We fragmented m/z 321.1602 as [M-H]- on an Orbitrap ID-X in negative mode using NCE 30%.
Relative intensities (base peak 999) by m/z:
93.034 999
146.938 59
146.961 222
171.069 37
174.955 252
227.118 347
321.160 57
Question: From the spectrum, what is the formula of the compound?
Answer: C20H22N2O2
Question: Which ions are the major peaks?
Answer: 227.118 C14H15N2O-, 171.069 C11H9NO-, 93.034 C6H5O-
Question: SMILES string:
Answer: Cc1ccc2[nH]c(CNCCCOc3ccccc3)cc(=O)c2c1
